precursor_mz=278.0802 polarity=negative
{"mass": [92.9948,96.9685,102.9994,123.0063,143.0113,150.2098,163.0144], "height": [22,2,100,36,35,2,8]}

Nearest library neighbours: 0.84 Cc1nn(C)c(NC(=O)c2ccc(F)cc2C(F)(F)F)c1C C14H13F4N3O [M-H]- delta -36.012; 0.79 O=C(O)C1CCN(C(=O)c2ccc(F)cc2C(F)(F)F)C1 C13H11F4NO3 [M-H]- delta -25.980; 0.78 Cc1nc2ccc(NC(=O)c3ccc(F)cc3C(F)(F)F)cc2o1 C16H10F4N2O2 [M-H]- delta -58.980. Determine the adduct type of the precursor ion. [M-H]-. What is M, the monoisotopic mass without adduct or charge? 279.0882. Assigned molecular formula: C12H13F4NO2. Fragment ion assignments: 143.0113 C7H2F3-. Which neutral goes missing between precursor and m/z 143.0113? C5H10FNO2. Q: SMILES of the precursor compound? CCC(CO)NC(=O)c1ccc(F)cc1C(F)(F)F. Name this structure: 4-fluoro-N-(1-hydroxybutan-2-yl)-2-(trifluoromethyl)benzamide. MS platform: Bruker timsTOF Pro 2. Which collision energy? 60 eV. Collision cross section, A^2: 163.5.
